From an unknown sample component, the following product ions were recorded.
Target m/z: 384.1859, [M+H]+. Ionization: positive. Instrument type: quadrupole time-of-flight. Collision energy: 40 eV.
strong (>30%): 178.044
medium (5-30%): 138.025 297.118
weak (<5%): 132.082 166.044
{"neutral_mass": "383.1780", "fragments": "297.118 C16H17N4S+; 178.044 C8H8N3S+", "formula": "C20H25N5OS", "rdbe": "11", "smiles": "Cn1cc(-c2csc(CNc3ccc(CCN4CCOCC4)cc3)n2)cn1"}
